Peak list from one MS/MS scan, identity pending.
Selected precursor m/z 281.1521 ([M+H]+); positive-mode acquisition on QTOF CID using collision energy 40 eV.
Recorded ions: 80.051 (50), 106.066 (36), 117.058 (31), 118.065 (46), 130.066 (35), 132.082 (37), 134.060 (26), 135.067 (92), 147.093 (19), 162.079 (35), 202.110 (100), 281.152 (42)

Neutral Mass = 280.1436
Precursor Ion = C15H17N6+
Formula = C15H16N6
Smiles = Cc1nc2ccc(N3CCCC3c3cccnc3)nn2n1
